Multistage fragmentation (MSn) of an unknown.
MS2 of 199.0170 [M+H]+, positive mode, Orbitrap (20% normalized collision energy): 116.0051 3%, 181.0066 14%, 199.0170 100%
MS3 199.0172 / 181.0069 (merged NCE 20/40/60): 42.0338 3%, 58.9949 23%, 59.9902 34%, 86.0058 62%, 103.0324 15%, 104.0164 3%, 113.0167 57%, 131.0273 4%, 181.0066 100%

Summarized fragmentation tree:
C7H7N2O3S+, minus H2O gives C7H5N2O2S+
Question: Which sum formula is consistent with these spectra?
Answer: C7H6N2O3S
Question: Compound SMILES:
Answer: O=C(O)c1cnc2n(c1=O)CCS2
